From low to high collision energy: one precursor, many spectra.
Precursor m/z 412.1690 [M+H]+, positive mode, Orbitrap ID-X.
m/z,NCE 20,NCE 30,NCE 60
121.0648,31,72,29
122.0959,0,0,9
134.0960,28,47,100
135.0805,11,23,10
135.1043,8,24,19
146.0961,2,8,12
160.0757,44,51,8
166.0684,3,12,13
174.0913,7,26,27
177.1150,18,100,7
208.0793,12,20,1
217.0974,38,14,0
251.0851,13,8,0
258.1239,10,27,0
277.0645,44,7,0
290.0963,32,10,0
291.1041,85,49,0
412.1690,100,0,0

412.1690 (C22H26N3O3S+) dominates at low energy and 134.0960 (C9H12N+) at high energy.
FRAGMENTS	251.0851 C12H15N2O2S+; 208.0793 C11H14NOS+; 177.1150 C11H15NO+; 174.0913 C11H12NO+; 166.0684 C9H12NS+; 160.0757 C10H10NO+; 146.0961 C10H12N+; 135.1043 C9H13N+
FORMULA	C22H25N3O3S
SMILES	Cc1cc(C)c(NC(=O)CSc2nnc(COc3c(C)cccc3C)o2)c(C)c1
